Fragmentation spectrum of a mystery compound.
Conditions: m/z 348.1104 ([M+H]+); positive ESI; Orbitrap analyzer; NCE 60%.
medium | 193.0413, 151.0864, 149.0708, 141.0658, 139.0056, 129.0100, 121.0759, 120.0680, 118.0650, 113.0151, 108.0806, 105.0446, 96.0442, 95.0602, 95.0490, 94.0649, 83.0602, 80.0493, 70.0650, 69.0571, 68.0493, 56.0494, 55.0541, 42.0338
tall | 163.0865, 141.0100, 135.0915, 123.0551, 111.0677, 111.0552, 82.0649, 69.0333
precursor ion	C17H19ClN3O3+
fragments	163.0865 C9H11N2O+; 141.0100 C7H6ClO+; 135.0915 C8H11N2+; 123.0551 C6H7N2O+; 111.0677 C6H9NO+; 111.0552 C5H7N2O+; 82.0649 C5H8N+; 69.0333 C4H5O+
formula	C17H18ClN3O3
groups	amide; benzene ring; aryl chloride
smiles	Cc1ccc(=O)n(CC2CN(C(=O)COc3cccc(Cl)c3)C2)n1
